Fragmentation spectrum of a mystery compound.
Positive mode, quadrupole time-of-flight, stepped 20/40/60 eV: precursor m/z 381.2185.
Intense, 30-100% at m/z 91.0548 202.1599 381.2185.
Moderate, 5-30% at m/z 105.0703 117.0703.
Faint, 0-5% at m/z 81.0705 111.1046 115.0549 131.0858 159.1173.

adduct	[M+H]+
neutral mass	380.2100
precursor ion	C23H29N2O3+
fragments	202.1599 C14H20N+; 117.0703 C9H9+; 105.0703 C8H9+; 91.0548 C7H7+; 81.0705 C6H9+
diagnostic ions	91.0548 = benzyl/tropylium
formula	C23H28N2O3
rdbe	11
groups	carboxylic acid, amide, tertiary amine, benzene ring, piperidine
smiles	c1(C(=O)O)ccc(CNC(=O)C(C)N2CCCC(C)(c3ccccc3)C2)cc1
